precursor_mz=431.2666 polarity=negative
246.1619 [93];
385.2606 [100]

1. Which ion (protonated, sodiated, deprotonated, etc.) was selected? [M+HCOO]-
2. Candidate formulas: C22H34N4O2 (+0.6 ppm), C15H34N10S (-1.2 ppm), C20H33F3N4 (+6.9 ppm), C17H32F2N8 (-8.8 ppm), C27H34N2 (-9.8 ppm); 26 CHNOPSFCl formulas within 10 ppm
3. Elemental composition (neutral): C22H34N4O2
4. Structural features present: amide, tertiary amine, urea, benzene ring, piperazine
5. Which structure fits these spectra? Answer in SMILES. Cc1cccc(NC(=O)CN2CCN(C(=O)NC3CCC(C)CC3)CC2)c1C
6. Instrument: Bruker timsTOF Pro 2
7. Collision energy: 20 eV
8. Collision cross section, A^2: 293.3
